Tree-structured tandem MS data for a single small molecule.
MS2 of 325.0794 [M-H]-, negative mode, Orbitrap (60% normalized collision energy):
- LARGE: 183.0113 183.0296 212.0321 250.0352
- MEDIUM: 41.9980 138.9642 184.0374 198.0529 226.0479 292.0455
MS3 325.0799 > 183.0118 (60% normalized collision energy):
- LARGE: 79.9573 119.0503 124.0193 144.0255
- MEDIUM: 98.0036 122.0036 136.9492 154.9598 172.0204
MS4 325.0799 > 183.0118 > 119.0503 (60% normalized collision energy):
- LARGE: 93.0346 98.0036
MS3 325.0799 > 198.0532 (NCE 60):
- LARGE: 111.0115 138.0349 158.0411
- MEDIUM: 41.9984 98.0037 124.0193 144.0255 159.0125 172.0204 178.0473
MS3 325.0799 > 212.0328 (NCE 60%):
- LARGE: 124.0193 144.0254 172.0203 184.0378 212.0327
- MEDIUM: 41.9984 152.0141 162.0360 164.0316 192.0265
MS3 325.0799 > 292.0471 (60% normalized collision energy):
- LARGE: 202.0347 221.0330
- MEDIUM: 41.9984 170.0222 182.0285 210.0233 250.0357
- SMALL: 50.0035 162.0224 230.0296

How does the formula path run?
C15H12F3N2O3- -(C5H5NO3)-> C10H7F3N-
C15H12F3N2O3- -(C5H7NO2)-> C10H5F3NO-
C15H12F3N2O3- -(CH5O)-> C14H7F3N2O2-
From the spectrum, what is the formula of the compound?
C15H13F3N2O3
SMILES:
CC1(O)CN(C(=O)c2cc3ccc(C(F)(F)F)cc3[nH]c2=O)C1
